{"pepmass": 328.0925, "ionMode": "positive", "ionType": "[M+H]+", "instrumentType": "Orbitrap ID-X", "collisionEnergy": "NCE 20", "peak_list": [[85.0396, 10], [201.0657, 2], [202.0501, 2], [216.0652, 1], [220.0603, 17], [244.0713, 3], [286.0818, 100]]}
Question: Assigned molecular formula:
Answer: C16H13N3O5
Question: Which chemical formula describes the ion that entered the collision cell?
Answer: C16H14N3O5+
Question: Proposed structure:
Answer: CC(=O)Oc1c(C(=O)c2nnc(C)o2)c(=O)n(C)c2ccccc12
